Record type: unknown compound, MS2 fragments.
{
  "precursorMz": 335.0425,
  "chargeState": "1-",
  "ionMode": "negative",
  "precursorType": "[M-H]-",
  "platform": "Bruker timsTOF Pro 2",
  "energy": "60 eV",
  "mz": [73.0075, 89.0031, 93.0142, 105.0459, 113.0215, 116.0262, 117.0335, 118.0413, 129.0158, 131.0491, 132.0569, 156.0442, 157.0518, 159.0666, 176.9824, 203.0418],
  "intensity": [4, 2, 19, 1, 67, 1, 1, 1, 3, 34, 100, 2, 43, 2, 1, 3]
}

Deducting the [M-H]- adduct from the precursor gives 335.0425 + 1.0073 = 336.0498 Da.
Elemental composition C14H10F2N4O2S (+1.6 ppm, RDBE 11), picked from 114 formulas within 10 ppm.
Formulas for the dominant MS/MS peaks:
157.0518 C8H5N4-, loss of C6H4F2O2S
113.0215 C6H3F2-, loss of C8H6N4O2S
93.0142 C6H2F-, loss of C8H7FN4O2S
73.0075 C6H-, loss of C8H8F2N4O2S
Likely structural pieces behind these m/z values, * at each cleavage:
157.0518 *Nc1cnccc1-n1cccn1
113.0215 *c1ccc(F)c(F)c1
Annotated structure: 3,4-difluoro-N-[4-(1H-pyrazol-1-yl)pyridin-3-yl]benzene-1-sulfonamide (C14H10F2N4O2S), O=S(=O)(Nc1cnccc1-n1cccn1)c1ccc(F)c(F)c1
